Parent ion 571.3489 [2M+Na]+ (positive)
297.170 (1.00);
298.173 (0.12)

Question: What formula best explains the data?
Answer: C15H22N4O
Question: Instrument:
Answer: Bruker timsTOF Pro 2
Question: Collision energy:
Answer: 40 eV
Question: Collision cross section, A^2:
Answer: 256.4
